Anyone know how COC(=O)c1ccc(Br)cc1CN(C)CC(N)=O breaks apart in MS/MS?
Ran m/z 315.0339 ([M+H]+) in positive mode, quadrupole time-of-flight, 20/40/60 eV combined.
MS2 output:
HIGH: 315.034 [C12H16BrN2O3+] 283.008 [C11H12BrN2O2+] 270.013 [C11H13BrNO2+] 226.971 [C9H8BrO2+] 225.987 [C9H9BrNO+] 196.960 [C8H6BrO+] 168.965 [C7H6Br+]. MID: 211.971 [C8H7BrNO+] 147.068 [C9H9NO+] 118.042 [C8H6O+] 90.047 [C7H6+] 89.039 [C7H5+]. LOW: 240.002 [C10H11BrNO+] 133.053.
CCS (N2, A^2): 160.7
